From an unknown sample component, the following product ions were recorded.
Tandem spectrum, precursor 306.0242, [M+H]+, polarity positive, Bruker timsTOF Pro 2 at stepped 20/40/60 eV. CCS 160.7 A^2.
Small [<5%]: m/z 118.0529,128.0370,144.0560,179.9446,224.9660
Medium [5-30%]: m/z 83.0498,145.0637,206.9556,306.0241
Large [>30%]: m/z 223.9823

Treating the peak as [M+H]+ leaves a neutral of 306.0242 - 1.0073 = 305.0169 Da.
Elemental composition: C13H12BrN3O, +1.8 ppm, RDBE 9.
With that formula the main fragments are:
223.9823 C8H7BrN3+, loss of C5H6O
206.9556 C8H4BrN2+, loss of C5H9NO
83.0498 C5H7O+, loss of C8H6BrN3
The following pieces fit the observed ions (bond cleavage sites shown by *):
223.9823 *Nc1ccc2cc(Br)cnc2n1
206.9556 *c1ccc2cc(Br)cnc2n1
83.0498 *C(=O)C1CC1C
Best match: (1S,2S)-N-(6-bromo-1,8-naphthyridin-2-yl)-2-methylcyclopropane-1-carboxamide (C13H12BrN3O), SMILES CC1CC1C(=O)Nc1ccc2cc(Br)cnc2n1
